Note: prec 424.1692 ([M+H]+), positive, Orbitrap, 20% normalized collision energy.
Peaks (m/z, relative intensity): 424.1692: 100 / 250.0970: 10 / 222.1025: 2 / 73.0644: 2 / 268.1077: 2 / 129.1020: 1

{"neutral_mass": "423.1619", "precursor_ion": "C21H20F2N7O+", "fragments": "250.0970 C15H12N3O+", "formula": "C21H19F2N7O", "rdbe": "15", "groups": "amide; benzene ring; pyridine; pyrazole", "smiles": "n1c(C)c2c(C(=O)N3CCn4c(nnc4C(F)F)C3)cc(-c3ccccc3)nc2n1C"}
